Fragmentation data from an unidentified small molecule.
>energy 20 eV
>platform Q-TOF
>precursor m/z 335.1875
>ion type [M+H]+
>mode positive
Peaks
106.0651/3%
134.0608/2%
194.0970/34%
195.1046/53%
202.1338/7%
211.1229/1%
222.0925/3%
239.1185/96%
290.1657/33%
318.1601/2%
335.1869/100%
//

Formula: C20H22N4O
Smiles: Cc1cc(C)n(Cc2cccc(NC(C(N)=O)c3ccccc3)c2)n1
